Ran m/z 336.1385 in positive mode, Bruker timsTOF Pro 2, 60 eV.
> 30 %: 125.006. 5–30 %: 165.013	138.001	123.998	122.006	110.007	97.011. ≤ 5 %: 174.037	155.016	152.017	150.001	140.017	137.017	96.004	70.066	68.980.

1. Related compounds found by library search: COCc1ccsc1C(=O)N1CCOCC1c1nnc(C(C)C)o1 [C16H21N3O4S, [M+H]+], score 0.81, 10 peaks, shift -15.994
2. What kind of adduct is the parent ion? [M+H]+
3. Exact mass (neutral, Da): 335.1304
4. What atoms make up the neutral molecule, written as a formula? C16H21N3O3S
5. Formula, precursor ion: C16H22N3O3S+
6. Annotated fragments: 155.016 C7H7O2S+, 152.017 C7H6NOS+, 138.001 C6H4NOS+, 125.006 C6H5OS+, 122.006 C6H4NS+, 110.007 C5H4NS+, 97.011 C5H5S+, 96.004 C5H4S+
7. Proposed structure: COCc1ccsc1C(=O)N1CCCC1c1noc(C(C)C)n1
